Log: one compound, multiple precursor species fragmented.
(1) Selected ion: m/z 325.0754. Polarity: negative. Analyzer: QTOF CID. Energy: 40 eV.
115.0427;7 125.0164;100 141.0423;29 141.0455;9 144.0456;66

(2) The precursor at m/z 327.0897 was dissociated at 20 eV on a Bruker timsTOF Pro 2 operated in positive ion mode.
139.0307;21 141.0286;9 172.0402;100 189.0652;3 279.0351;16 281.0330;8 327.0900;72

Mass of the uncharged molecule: 326.0827 from 325.0754 as [M-H]-; 326.0824 from 327.0897 as [M+H]+.
What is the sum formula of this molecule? C18H15ClN2O2
Propose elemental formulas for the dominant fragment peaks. from the [M-H]- precursor, 144.0456 C9H6NO-; 141.0455 C9H5N2-; 125.0164 C7H6Cl-; 115.0427 C8H5N-
Q: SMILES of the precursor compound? O=C(NCCc1ccc(Cl)cc1)c1ccc(-c2cnco2)cc1
Record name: N-[2-(4-chlorophenyl)ethyl]-4-(1,3-oxazol-5-yl)benzamide
